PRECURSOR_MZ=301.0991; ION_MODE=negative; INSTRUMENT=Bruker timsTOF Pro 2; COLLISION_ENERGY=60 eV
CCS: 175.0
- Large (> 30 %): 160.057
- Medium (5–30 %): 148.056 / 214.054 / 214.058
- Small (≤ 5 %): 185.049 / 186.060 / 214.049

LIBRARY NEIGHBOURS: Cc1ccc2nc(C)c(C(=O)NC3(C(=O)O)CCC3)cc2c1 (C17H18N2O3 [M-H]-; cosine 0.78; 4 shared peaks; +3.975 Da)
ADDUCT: [M-H]-
CANDIDATE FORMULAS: C16H15FN2O3 (-1.0 ppm), C11H15F5N2O2 (+3.3 ppm), C9H20F2N4OS2 (+5.7 ppm), C10H20ClFN2O5 (+6.3 ppm), C10H22O8S (+9.4 ppm); 49 CHNOPSFCl formulas within 10 ppm
FORMULA: C16H15FN2O3
FRAGMENTS: 160.057 C10H7FN-, 148.056 C9H7FN-
NAME: 1-(7-fluoro-2-methylquinoline-3-amido)cyclobutane-1-carboxylic acid
SMILES: Cc1nc2cc(F)ccc2cc1C(=O)NC1(C(=O)O)CCC1
